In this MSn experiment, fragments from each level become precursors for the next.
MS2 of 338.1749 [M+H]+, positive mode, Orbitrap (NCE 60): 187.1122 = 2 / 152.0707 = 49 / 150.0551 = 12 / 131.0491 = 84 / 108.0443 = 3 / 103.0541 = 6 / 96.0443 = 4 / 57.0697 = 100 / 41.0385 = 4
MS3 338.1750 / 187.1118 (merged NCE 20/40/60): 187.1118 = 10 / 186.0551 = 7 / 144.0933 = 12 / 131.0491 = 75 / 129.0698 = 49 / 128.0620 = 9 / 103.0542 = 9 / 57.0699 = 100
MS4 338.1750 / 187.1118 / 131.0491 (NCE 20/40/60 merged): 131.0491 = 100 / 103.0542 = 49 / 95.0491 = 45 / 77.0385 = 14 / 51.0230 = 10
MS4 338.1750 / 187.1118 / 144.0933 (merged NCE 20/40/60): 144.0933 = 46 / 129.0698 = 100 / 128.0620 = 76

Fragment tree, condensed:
C21H24NO3+, minus C8H9NO2 gives C13H15O+, minus C4H8 gives C9H7O+
C21H24NO3+, minus C8H9NO2 gives C13H15O+, minus C2H3O gives C11H12+
FORMULA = C21H23NO3
SMILES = C(=Cc1ccc(C(C)(C)C)cc1)C(=O)Nc1ccc2c(c1)OCCO2
